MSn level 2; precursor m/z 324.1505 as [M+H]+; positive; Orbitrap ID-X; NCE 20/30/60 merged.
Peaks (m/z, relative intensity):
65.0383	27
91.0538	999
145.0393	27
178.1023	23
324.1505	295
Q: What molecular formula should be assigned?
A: C19H18FN3O
Q: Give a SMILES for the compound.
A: FC1(c2nc(-c3ccccc3)no2)CCN(Cc2ccccc2)C1
